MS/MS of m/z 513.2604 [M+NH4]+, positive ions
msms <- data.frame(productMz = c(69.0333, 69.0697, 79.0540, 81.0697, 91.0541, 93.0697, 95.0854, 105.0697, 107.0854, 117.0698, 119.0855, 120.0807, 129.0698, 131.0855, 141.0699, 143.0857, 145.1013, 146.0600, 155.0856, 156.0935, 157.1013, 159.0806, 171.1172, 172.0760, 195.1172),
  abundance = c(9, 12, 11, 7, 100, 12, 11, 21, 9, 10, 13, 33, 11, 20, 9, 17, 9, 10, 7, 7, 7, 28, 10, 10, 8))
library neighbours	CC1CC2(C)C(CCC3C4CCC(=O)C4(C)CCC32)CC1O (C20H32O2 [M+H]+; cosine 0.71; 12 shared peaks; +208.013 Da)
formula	C28H33NO7
fragments	120.0807 C8H10N+, 105.0697 C8H9+, 91.0541 C7H7+
class	Cytochalasans
smiles	CC1CC=CC2C3OC3(C)C(C)C3C(Cc4ccccc4)NC(=O)C23OC(=O)OC=CC(C)(O)C1=O
reported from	Mariannaea elegans, Aspergillus flavipes, Aspergillus clavatus, among others
instrument	Orbitrap ID-X
collision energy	NCE 60
